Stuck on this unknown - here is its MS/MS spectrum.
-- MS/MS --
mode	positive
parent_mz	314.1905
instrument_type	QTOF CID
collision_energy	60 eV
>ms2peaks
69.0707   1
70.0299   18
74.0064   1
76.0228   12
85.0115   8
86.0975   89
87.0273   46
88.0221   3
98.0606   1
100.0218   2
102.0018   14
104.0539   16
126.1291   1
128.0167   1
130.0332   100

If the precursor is [M+H]+, then M = 314.1905 - 1.0073 = 313.1832 Da.
10 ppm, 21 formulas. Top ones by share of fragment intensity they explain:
C15H27N3O2S +2.6 ppm, 99%
C8H24FN9OS +7.6 ppm, 99%
C10H25F2N7S -8.9 ppm, 56%
Parsimony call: C15H27N3O2S (+2.6 ppm, RDBE 4) beats C8H24FN9OS, which covers the fragments equally but needs more heteroatom kinds.
Subformula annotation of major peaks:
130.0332 C5H8NOS+, loss of C10H20N2O
104.0539 C4H10NS+, loss of C11H18N2O2
87.0273 C4H7S+, loss of C11H21N3O2
86.0975 C5H12N+, loss of C10H16N2O2S
70.0299 C3H4NO+, loss of C12H24N2OS
Substructure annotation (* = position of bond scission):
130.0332 *C(=O)N1CCSCC1
104.0539 *N1CCSCC1
87.0273 *CCSCC*
86.0975 *N1CCCCC1
The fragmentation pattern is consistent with CC(C)(CNC(=O)C(=O)N1CCSCC1)N1CCCCC1, formula C15H27N3O2S.
